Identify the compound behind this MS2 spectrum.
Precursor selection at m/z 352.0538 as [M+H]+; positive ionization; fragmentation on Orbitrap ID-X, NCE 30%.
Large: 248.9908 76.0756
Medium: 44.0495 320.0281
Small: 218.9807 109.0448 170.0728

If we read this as [M+H]+, the neutral should be 352.0538 - 1.0073 = 351.0465 Da.
Allowing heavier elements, C16H18BrNO3 fits at -1.4 ppm (RDBE 8).
Assigned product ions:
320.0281 C15H15BrNO2+, loss of methanol (CH4O)
248.9908 C12H10BrO+, loss of C4H9NO2
76.0756 C3H10NO+, loss of C13H9BrO2
44.0495 C2H6N+, loss of C14H13BrO3
Each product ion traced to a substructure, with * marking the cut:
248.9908 *Cc1c(OC)ccc2cc(Br)ccc12
76.0756 *NCCOC
The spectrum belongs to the C16H18BrNO3 compound c1c(Br)ccc2c(CC(=O)NCCOC)c(OC)ccc12.
Which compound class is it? Naphthalenes
